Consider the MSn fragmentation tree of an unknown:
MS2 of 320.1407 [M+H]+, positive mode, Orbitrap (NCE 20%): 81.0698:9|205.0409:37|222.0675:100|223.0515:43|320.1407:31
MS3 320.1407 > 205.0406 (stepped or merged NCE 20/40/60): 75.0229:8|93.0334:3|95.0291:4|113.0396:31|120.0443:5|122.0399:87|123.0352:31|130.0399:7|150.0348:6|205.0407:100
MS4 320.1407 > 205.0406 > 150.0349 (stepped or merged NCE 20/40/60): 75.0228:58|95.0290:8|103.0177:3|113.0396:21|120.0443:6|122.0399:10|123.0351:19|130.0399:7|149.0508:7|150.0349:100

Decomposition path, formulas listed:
C16H19FN3O3+ -(C6H13NO)-> C10H6FN2O2+ -(C2HNO)-> C8H5FNO+
FORMULA	C16H18FN3O3
SMILES	O=C(NC1CCC(O)CC1)c1nn(-c2ccccc2F)cc1O
